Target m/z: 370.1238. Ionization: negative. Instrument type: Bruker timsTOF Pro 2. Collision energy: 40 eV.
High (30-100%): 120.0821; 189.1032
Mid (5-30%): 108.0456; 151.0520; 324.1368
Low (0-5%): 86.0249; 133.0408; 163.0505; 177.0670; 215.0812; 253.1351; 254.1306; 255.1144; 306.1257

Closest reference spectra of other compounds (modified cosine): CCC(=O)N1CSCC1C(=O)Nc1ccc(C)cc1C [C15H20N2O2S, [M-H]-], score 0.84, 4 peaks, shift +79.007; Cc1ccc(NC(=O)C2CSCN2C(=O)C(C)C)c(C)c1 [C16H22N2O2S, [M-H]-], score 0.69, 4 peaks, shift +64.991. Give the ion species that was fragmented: [M-H]-. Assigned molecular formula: C19H21N3O3S. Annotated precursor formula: C19H20N3O3S-. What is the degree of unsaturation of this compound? 11. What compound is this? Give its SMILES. C1SCC(C(=O)Nc2ccc(C)c(C)c2)N1C(=O)c1ccc(C)[nH]c1=O.
